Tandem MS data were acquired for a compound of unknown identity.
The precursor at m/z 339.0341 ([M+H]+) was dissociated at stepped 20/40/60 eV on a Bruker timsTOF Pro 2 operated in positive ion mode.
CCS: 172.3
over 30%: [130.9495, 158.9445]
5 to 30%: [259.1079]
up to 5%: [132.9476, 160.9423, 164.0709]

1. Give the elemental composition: C14H15BrN2O3
2. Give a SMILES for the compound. O=C(c1ccoc1)N1CCN(Cc2ccc(Br)o2)CC1
